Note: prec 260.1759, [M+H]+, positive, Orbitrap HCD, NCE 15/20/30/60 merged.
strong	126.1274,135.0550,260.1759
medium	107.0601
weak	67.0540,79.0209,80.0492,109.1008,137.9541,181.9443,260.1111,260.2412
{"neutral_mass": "259.1685", "precursor_ion": "C15H22N3O+", "formula": "C15H21N3O", "rdbe": "7", "smiles": "C12(CCCC1)CCN(C(=O)Nc1cnccc1C)C2"}
